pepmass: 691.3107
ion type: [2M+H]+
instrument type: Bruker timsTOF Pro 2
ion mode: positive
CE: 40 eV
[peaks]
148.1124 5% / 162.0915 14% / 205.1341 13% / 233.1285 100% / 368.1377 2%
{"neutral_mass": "345.1511", "precursor_ion": "C36H47N6O4S2+", "formula": "C18H23N3O2S", "rdbe": "9", "groups": "amide, aniline nitrogen, benzene ring, thiophene", "smiles": "CC(C)Nc1cccc(C(=O)N(C)CC(=O)NCc2cccs2)c1"}
